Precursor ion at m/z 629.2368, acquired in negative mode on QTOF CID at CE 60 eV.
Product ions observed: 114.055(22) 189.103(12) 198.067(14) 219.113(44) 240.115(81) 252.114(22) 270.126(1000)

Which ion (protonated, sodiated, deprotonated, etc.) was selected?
[2M-H]-
Suggest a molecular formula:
C16H17N3O4
Which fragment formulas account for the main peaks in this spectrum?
270.126 C15H16N3O2-; 240.115 C14H14N3O-
Predicted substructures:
carboxylic acid; amide; benzene ring; pyrazole
2D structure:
O=C(O)c1ccn(-c2cccc(CNC(=O)C3CCOC3)c2)n1
